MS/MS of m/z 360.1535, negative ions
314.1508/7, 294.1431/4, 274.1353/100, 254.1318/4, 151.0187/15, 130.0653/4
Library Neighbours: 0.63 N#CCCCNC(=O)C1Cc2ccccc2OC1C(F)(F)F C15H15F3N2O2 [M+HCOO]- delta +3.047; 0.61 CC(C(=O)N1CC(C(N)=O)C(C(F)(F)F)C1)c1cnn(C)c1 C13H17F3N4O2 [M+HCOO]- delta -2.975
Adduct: [M+HCOO]-
Formula: C15H20F3N3O
Fragments: 314.1508 C15H19F3N3O-, 274.1353 C15H17FN3O-
Smiles: O=C(NCC1(C2CCC2)CCC1)c1ccnn1CC(F)(F)F
Instrument: Bruker timsTOF Pro 2
Collision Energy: 20/40/60 eV combined
